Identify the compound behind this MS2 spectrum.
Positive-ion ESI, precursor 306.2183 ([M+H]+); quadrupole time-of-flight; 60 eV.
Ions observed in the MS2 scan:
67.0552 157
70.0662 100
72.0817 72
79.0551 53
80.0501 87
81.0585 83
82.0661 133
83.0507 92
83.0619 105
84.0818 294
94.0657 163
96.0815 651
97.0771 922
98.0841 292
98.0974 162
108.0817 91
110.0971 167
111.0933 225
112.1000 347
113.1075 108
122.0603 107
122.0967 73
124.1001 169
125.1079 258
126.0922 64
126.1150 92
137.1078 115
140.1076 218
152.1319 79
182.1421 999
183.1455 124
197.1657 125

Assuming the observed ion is [M+H]+, M is 306.2183 - 1.0073 = 305.2110 Da.
For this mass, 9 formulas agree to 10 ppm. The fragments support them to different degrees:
C10H27N9S 0.0 ppm, 86%
C17H27N3O2 +2.3 ppm, 92%
C10H24FN9O +7.3 ppm, 90%
C12H25F2N7 -9.6 ppm, 86%
Formula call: C17H27N3O2 | +2.3 ppm | RDBE 6
MS2 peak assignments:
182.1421 C10H18N2O+, loss of C7H10NO
140.1076 C8H14NO+, loss of C9H14N2O
125.1079 C7H13N2+, loss of C10H15NO2
124.1001 C7H12N2+, loss of C10H16NO2
112.1000 C6H12N2+, loss of C11H16NO2
111.0933 C6H11N2+, loss of C11H17NO2
97.0771 C5H9N2+, loss of C12H19NO2
96.0815 C6H10N+, loss of C11H18N2O2
84.0818 C5H10N+, loss of C12H18N2O2
Solution: (2R)-1-[(5-cyclopropyl-1,3-oxazol-2-yl)methyl]-2-methyl-4-(oxan-4-yl)piperazine (C17H27N3O2), SMILES CC1CN(C2CCOCC2)CCN1Cc1ncc(C2CC2)o1.
